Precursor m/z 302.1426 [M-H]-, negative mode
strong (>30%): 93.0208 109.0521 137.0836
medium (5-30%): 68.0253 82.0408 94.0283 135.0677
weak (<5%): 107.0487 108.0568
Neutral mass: 303.1495
Provide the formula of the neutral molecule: C15H18FN5O
Annotate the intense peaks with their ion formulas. 137.0836 C6H9N4-, 135.0677 C6H7N4-, 109.0521 C4H5N4-, 93.0208 C3HN4-, 68.0253 C2H2N3-
Q: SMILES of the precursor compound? O=C(NCCc1ccc(F)cc1)N1CCCC1c1nc[nH]n1
MS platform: Bruker timsTOF Pro 2
CE: 60 eV
Collision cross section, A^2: 170.2
